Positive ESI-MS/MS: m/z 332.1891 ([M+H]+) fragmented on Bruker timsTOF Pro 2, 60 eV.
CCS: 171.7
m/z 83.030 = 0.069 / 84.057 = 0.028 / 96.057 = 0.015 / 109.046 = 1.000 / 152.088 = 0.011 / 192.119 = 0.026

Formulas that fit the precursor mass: C17H22FN5O (+3.0 ppm), C17H30FNS2 (+4.4 ppm), C20H21N5 (+6.4 ppm), C12H25N7O2S (+8.4 ppm); 23 CHNOPSFCl formulas within 10 ppm. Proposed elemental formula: C17H22FN5O. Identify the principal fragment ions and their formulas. 109.046 C7H6F+. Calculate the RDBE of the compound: 9. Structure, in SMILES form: Cn1cnnc1CNC(=O)C1CCCN(Cc2cccc(F)c2)C1. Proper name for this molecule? 1-[(3-fluorophenyl)methyl]-N-[(4-methyl-4H-1,2,4-triazol-3-yl)methyl]piperidine-3-carboxamide.
